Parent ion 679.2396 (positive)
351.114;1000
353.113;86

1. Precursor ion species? [2M+Na]+
2. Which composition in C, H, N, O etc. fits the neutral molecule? C18H20N2O2S
3. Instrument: Bruker timsTOF Pro 2
4. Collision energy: 20 eV
5. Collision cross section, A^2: 251.9
